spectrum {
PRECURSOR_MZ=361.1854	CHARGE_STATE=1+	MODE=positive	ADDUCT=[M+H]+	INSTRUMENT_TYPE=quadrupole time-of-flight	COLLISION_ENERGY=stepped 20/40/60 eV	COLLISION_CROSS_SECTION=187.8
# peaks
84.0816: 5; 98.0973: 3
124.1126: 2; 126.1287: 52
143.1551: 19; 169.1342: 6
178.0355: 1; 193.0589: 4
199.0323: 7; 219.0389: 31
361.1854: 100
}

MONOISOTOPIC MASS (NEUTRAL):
360.1773
Any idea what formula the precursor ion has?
C16H24F3N4O2+
What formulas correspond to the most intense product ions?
219.0389 C8H6F3N2O2+; 199.0323 C8H5F2N2O2+; 193.0589 C7H8F3N2O+; 169.1342 C9H17N2O+; 143.1551 C8H19N2+; 126.1287 C8H16N+; 98.0973 C6H12N+; 84.0816 C5H10N+
What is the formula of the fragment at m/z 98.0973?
C6H12N+
Which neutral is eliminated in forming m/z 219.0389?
C8H18N2
Is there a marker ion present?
84.0816 = tetrahydropyridinium (piperidine type)
Chemical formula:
C16H23F3N4O2
Degree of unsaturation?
6
Which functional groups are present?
methoxy; tertiary amine; urea; pyridine; piperidine; trifluoromethyl
What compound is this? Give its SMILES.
C1(NC(=O)Nc2cnc(C(F)(F)F)cc2OC)CCN(CCC)CC1
Assigned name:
1-[4-methoxy-6-(trifluoromethyl)pyridin-3-yl]-3-(1-propylpiperidin-4-yl)urea
